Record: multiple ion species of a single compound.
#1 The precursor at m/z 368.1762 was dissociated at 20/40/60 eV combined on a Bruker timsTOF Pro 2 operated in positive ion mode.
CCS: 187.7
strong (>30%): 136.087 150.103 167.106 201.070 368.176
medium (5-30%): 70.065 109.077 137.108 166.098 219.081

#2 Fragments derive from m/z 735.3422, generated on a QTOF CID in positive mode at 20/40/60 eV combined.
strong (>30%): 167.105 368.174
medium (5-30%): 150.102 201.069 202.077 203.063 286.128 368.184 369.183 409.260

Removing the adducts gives 367.1689 from 368.1762 as [M+H]+; 367.1675 from 735.3422 as [2M+H]+.
FORMULA: C16H25N5O3S
FRAGMENTS: from the [M+H]+ precursor, 150.103 C8H12N3+, 137.108 C8H13N2+, 136.087 C7H10N3+, 109.077 C6H9N2+, 70.065 C4H8N+
SMILES: CCc1nn(C)c(CC)c1S(=O)(=O)N1CCOC(c2cnn(C)c2)C1
